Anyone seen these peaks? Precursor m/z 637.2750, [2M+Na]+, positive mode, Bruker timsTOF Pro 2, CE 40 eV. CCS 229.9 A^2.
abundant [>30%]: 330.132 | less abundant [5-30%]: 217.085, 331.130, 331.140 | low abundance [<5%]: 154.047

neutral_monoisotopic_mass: 307.1420
So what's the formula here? C16H21NO5
Note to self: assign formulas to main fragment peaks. 330.132 C16H21NNaO5+
Groups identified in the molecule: carboxylic acid; amide; benzene ring; morpholine
Assigned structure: CCOc1ccc(CCC(=O)N2CCOCC2C(=O)O)cc1
